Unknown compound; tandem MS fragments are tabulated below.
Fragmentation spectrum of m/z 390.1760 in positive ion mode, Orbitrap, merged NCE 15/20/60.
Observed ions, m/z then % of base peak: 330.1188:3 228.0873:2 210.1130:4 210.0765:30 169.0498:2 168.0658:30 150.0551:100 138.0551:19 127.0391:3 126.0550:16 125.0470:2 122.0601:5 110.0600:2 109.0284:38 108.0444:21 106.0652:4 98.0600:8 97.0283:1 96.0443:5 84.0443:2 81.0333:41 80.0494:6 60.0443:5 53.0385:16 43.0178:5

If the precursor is [M+H]+, then M = 390.1760 - 1.0073 = 389.1687 Da.
Note: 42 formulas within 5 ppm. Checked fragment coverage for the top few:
C17H27NO9 +0.4 ppm, 100%
C12H24N9O4P -0.4 ppm, 100%
C13H24ClN9O3 -0.9 ppm, 100%
C18H31NO4S2 -1.9 ppm, 100%
Spectrum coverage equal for C17H27NO9 and C12H24N9O4P. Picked C17H27NO9, +0.4 ppm, RDBE 5.
Can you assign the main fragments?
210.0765 C10H12NO4+, loss of C7H16O5
168.0658 C8H10NO3+, loss of C9H18O6
150.0551 C8H8NO2+, loss of C9H20O7
138.0551 C7H8NO2+, loss of C10H20O7
109.0284 C6H5O2+, loss of C11H23NO7
108.0444 C6H6NO+, loss of C11H22O8
81.0333 C5H5O+, loss of C12H23NO8
In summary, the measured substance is CC(=O)NC1C(OC(C)C)OC(COC(C)=O)C(OC(C)=O)C1OC(C)=O, of composition C17H27NO9.
To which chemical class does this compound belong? Organooxygen compounds / Carbohydrates and carbohydrate conjugates
